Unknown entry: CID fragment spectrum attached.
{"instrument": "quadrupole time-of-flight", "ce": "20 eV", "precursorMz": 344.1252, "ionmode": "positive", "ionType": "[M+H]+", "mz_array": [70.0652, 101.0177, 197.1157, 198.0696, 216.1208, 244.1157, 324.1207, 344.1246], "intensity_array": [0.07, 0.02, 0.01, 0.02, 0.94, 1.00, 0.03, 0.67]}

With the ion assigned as [M+H]+, the free molecule has mass 344.1252 - 1.0073 = 343.1179.
Taking C15H19F2N3O2S from the 66 candidates at 10 ppm (+3.8 ppm error, RDBE 7).
Interpretation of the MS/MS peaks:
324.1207 C15H19FN3O2S+, loss of hydrogen fluoride (FH)
70.0652 C4H8N+, loss of C11H12F2N2O2S; pyrrolinium (proline/pyrrolidine immonium)
Substructure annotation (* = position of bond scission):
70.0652 *C1CCCN1*
The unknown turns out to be 1-(4,4-difluorocyclohexanecarbonyl)-N-(1,3-thiazol-2-yl)pyrrolidine-2-carboxamide; its formula is C15H19F2N3O2S and its SMILES is O=C(Nc1nccs1)C1CCCN1C(=O)C1CCC(F)(F)CC1.
